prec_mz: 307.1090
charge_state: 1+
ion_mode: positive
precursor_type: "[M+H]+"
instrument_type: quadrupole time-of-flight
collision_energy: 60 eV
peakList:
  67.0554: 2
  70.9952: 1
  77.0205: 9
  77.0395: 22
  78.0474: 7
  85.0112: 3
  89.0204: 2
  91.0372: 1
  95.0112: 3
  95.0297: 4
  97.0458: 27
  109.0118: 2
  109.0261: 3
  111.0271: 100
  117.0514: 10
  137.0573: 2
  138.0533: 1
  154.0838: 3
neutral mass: 306.1014
precursor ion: C13H18F3N2OS+
formula: C13H17F3N2OS
groups: urea, piperidine, thiophene, trifluoromethyl
smiles: CC(NC(=O)N1CCCC(C(F)(F)F)C1)c1cccs1
